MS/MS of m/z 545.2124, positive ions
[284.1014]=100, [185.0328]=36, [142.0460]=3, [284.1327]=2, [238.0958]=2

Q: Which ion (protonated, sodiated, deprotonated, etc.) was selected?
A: [2M+Na]+
Q: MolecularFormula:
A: C13H15N3O3
Q: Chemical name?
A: (2R)-2-({imidazo[1,2-a]pyridin-2-yl}formamido)-3-methylbutanoic acid
Q: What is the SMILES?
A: CC(C)C(NC(=O)c1cn2ccccc2n1)C(=O)O
Q: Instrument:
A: Bruker timsTOF Pro 2
Q: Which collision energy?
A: 40 eV
Q: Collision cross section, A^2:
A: 236.0
